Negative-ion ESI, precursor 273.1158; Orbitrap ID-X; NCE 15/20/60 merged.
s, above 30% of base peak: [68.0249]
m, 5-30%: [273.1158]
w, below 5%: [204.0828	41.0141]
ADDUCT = [M-H]-
NEUTRAL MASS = 274.1230
FORMULA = C14H15FN4O
SMILES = Cc1cc(C(=O)NC2CC(n3cncn3)C2)ccc1F
